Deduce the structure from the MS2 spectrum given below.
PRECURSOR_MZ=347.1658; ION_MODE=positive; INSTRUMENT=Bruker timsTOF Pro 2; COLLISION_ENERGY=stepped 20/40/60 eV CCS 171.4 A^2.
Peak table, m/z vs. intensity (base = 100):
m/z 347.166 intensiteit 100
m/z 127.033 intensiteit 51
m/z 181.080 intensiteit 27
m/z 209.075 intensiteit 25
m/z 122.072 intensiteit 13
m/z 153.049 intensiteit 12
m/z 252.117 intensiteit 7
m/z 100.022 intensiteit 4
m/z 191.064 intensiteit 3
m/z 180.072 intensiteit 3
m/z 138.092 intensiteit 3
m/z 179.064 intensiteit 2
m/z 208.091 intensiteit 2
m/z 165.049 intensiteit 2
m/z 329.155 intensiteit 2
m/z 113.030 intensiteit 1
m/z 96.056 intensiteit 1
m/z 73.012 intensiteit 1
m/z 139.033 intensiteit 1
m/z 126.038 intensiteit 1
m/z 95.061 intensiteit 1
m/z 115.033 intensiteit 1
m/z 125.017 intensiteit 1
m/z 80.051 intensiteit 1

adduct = [M+H]+
formula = C16H22N6OS
smiles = Cc1csc(N2CCC(C(=O)NCCNc3ncccn3)CC2)n1
